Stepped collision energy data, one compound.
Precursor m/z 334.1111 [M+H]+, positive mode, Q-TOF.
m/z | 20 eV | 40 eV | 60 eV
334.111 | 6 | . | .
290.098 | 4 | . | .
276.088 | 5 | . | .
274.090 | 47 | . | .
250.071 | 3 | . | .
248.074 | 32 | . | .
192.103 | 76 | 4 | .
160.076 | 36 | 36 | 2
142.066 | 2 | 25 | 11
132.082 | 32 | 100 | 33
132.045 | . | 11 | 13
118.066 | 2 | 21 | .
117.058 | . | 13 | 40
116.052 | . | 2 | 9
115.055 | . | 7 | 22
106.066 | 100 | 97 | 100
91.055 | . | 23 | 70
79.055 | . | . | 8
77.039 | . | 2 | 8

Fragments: 274.090 C15H16NO2S+, 248.074 C13H14NO2S+, 192.103 C11H14NO2+, 160.076 C10H10NO+, 142.066 C10H8N+, 132.082 C9H10N+, 132.045 C8H6NO+, 118.066 C8H8N+
Formula: C17H19NO4S
Name: N-{2-[(benzenesulfonyl)methyl]phenyl}-2-methoxypropanamide
Smiles: c1ccc(NC(=O)C(C)OC)c(CS(=O)(=O)c2ccccc2)c1
